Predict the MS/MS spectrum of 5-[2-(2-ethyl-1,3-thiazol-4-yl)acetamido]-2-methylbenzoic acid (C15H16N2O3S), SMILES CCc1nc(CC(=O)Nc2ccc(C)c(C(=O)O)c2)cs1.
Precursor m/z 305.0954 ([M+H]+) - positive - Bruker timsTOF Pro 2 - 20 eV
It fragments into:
30-100%: [305.096, 287.085, 154.032, 134.061, 126.038]
5-30%: [128.033]
0-5%: [152.071, 106.066]
